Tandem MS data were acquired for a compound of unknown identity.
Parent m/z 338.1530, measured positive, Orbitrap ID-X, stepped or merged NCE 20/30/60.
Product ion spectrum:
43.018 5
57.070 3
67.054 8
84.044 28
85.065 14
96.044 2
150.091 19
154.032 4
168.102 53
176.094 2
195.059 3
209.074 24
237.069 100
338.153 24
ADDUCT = [M+H]+
PRECURSOR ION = C16H24N3O3S+
FRAGMENTS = 237.069 C11H13N2O2S+, 209.074 C10H13N2OS+, 168.102 C9H14NO2+, 150.091 C9H12NO+, 84.044 C4H6NO+
FORMULA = C16H23N3O3S
RDBE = 7
SMILES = CC(C)c1cc(=O)n2c(n1)SCC2CC(=O)NCC1CCCO1
